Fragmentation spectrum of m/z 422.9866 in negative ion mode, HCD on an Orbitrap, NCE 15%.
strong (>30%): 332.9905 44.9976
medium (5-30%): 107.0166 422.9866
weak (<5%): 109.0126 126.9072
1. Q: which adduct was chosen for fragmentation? [M+HCOO]-
2. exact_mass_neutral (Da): 377.9877
3. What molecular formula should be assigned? C12H12FIN2O3
4. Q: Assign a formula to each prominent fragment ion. 332.9905 C11H11FIN2O-, 44.9976 CHO2-
5. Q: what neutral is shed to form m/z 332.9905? C2H2O4
6. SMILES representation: CC(=O)NCC1CN(c2ccc(I)c(F)c2)C(=O)O1
